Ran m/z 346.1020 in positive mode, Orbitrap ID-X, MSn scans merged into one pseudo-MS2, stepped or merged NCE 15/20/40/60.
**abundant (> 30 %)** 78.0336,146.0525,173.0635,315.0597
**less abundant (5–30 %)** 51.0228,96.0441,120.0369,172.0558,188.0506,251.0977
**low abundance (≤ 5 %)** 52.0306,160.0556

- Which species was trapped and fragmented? [M+H]+
- Formula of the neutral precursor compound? C17H16FN3O2S
- Best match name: Vonoprazan
- SMILES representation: O=S(=O)(c1cccnc1)n1cc(CNC)cc1-c1ccccc1F
